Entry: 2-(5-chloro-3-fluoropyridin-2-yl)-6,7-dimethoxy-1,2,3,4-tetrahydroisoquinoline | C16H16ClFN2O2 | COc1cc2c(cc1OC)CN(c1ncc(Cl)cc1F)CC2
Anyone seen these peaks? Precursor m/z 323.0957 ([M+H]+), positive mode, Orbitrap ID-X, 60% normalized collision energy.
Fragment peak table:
# high (>30%)
105.0695	146.0723	150.0672	159.0117	162.0673	165.0908
# mid (5-30%)
79.0539	91.0539	103.0539	121.0645	131.0488	133.0644	134.0723	135.0801	145.0645	147.0437	171.0118	247.0431	248.0510	276.0462
